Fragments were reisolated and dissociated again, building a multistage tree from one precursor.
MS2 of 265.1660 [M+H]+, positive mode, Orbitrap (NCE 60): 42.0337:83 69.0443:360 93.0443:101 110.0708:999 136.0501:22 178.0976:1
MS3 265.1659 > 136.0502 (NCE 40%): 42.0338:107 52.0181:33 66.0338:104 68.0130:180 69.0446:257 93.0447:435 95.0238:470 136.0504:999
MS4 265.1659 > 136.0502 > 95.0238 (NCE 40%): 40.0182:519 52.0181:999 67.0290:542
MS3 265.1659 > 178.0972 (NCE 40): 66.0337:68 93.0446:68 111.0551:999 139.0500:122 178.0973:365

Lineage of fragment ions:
C13H21N4O2+ -(C7H15NO)-> C6H6N3O+ -(C2H3N)-> C4H3N2O+
C13H21N4O2+ -(C4H9NO)-> C9H12N3O+
Give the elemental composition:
C13H20N4O2
Suggested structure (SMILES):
Cc1nccc(NC(=O)NC(C)C2CCOCC2)n1
